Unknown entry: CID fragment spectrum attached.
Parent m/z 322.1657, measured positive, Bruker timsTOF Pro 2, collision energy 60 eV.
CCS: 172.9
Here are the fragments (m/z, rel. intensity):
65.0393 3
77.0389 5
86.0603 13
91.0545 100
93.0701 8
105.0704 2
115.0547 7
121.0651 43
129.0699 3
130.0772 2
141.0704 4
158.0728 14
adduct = [M+H]+
neutral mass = 321.1576
precursor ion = C17H24NO5+
fragments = 158.0728 C11H10O+; 121.0651 C8H9O+; 91.0545 C7H7+
diagnostic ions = 91.0545 = benzyl/tropylium; 77.0389 = phenyl
formula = C17H23NO5
rdbe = 7
groups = carboxylic acid; amide; methoxy; benzene ring; morpholine
smiles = COc1ccccc1CC(C)CC(=O)N1CCOC(C(=O)O)C1
name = 4-[4-(2-methoxyphenyl)-3-methylbutanoyl]morpholine-2-carboxylic acid
